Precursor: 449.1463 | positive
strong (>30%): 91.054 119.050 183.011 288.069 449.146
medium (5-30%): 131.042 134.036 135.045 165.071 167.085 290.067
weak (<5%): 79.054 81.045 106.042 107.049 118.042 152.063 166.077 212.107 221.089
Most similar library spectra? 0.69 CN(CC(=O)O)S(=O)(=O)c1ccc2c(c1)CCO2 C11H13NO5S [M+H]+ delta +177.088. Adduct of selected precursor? [M+H]+. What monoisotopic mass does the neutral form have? 448.1381. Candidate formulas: C18H29ClF4N2S2 (-1.5 ppm), C21H22F2N4O3S (+2.1 ppm), C13H18F6N8O3 (-3.5 ppm), C15H19F3N8O5 (-9.0 ppm); 277 CHNOPSFCl formulas within 10 ppm. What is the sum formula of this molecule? C21H22F2N4O3S. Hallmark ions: 91.054 = benzyl/tropylium. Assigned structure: Cc1ccc(S(=O)(=O)NCc2ccccc2)cc1C(=O)N(C)Cc1nccn1C(F)F. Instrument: Bruker timsTOF Pro 2. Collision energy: 20/40/60 eV combined. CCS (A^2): 201.7.
